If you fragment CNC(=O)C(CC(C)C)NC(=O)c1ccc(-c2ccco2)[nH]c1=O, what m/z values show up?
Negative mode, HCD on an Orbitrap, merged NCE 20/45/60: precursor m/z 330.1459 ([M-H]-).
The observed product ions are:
• 330.1460 : 100.0
• 255.1139 : 2.2
• 228.1029 : 5.1
• 217.0616 : 4.0
• 198.0432 : 12.6
• 169.0980 : 2.2
• 169.0405 : 4.5
• 160.0401 : 5.5
• 132.0450 : 10.5
• 131.0372 : 5.3
• 130.0871 : 22.4
• 112.0275 : 3.7
• 41.9981 : 3.4
